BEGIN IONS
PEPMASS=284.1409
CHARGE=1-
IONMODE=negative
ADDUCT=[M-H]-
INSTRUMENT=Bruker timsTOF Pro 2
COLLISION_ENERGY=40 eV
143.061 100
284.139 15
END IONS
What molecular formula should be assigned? C16H19N3O2
Can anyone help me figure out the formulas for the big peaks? 143.061 C9H7N2-
Elucidated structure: CC1(CNC(=O)c2c[nH]c(-c3ccccc3)n2)CCCO1
